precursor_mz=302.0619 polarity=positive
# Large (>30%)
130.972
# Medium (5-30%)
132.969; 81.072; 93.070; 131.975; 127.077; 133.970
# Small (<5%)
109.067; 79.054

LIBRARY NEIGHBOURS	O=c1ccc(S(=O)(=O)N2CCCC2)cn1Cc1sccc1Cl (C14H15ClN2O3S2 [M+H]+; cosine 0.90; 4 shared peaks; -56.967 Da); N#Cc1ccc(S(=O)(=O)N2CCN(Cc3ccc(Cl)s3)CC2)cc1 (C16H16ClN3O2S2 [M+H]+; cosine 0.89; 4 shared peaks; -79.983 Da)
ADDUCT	[M+H]+
CANDIDATE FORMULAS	C8H13F2N3O5S (+0.7 ppm), C13H14Cl2FN3 (-0.9 ppm), C13H16ClNO3S (+2.3 ppm), C11H9F6NO2 (+2.9 ppm), C11H18ClF2NS2 (+3.0 ppm); 52 CHNOPSFCl formulas within 10 ppm
FORMULA	C13H16ClNO3S
PRECURSOR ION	C13H17ClNO3S+
FRAGMENTS	130.972 C5H4ClS+, 93.070 C7H9+, 81.072 C6H9+
SMILES	O=C(O)C1CCC(C(=O)NCc2ccc(Cl)s2)CC1
NAME	(1r,4r)-4-{[(5-chlorothiophen-2-yl)methyl]carbamoyl}cyclohexane-1-carboxylic acid
INSTRUMENT	Bruker timsTOF Pro 2
COLLISION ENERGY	40 eV
CCS	173.4
